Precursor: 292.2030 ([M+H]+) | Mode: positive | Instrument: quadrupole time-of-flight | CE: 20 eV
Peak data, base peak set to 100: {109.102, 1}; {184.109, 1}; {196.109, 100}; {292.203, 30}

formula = C16H25N3O2
smiles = Cn1cc(OC2CN(CCC3=CCCCC3)CC2O)cn1
